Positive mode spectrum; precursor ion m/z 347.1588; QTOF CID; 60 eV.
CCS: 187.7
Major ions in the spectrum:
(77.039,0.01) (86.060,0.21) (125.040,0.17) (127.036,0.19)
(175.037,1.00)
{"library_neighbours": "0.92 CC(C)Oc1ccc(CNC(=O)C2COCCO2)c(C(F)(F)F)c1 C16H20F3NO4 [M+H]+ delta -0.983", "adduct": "[M+H]+", "candidate_formulas": "C8H24Cl2N10O (+1.0 ppm), C15H26ClF3O3 (-2.1 ppm), C16H21F3N2O3 (+3.2 ppm), C24H23Cl (+7.8 ppm); 66 CHNOPSFCl formulas within 10 ppm", "formula": "C16H21F3N2O3", "smiles": "CC(C)Oc1ccc(CNC(=O)C2COCCN2)c(C(F)(F)F)c1"}
